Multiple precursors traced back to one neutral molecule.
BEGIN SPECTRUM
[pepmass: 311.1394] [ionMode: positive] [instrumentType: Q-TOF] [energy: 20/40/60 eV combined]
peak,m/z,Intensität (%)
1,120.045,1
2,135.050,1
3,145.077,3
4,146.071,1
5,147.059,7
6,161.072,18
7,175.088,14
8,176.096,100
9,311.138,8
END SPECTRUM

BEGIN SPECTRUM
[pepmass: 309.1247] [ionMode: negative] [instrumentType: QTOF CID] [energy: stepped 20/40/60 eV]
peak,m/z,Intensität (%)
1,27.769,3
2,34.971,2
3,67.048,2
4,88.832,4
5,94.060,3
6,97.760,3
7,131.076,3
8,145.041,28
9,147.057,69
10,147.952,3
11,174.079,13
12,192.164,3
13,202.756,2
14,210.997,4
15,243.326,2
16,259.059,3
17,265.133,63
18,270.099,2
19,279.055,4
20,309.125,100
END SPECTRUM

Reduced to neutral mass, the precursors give 310.1321 from 311.1394 as [M+H]+; 310.1320 from 309.1247 as [M-H]-.
Formula: C18H18N2O3
Fragments: from the [M+H]+ precursor, 176.096 C10H12N2O+, 175.088 C10H11N2O+, 161.072 C9H9N2O+
Smiles: O=C(O)c1cccc(CN2CCN3CCOc4cccc2c43)c1
